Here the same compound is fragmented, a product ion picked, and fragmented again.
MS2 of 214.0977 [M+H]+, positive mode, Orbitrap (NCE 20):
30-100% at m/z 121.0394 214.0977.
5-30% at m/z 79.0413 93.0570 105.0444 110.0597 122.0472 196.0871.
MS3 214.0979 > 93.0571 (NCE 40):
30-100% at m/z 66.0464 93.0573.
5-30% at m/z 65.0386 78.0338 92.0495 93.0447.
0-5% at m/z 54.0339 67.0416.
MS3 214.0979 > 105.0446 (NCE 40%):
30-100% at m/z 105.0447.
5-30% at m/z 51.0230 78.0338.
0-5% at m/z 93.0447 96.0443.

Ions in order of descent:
C12H12N3O+ -(C6H5N2O)-> C6H7N+
C12H12N3O+ -(C6H7NO)-> C6H5N2+
{"formula": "C12H11N3O", "smiles": "O=C(NNc1ccccc1)c1ccncc1"}
